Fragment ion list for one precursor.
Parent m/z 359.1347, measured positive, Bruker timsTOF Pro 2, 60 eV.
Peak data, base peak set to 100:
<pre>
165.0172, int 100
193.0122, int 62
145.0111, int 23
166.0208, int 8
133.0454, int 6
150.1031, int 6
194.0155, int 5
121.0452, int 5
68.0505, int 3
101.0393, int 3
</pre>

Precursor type [M+H]+; M(neutral) = 359.1347 - 1.0073 = 358.1274 Da.
Accurate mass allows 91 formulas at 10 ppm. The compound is C18H19FN4OS (+3.0 ppm, 11 rings plus double bonds).
Subformula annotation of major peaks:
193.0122 C10H6FOS+, loss of C8H14N4
165.0172 C9H6FS+, loss of C9H14N4O
150.1031 C8H12N3+, loss of C10H8FNOS
145.0111 C9H5S+, loss of C9H15FN4O
68.0505 C4H6N+, loss of C14H14FN3OS
Structural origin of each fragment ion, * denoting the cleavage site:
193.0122 *C(=O)c1sc2cccc(F)c2c1C
165.0172 *c1sc2cccc(F)c2c1C
150.1031 *C1CCCn2nc(CC)nc21
145.0111 *c1sc2cccc(*)c2c1C
Confirmed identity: N-{2-ethyl-5H,6H,7H,8H-[1,2,4]triazolo[1,5-a]pyridin-8-yl}-4-fluoro-3-methyl-1-benzothiophene-2-carboxamide, C18H19FN4OS, CCc1nc2n(n1)CCCC2NC(=O)c1sc2cccc(F)c2c1C
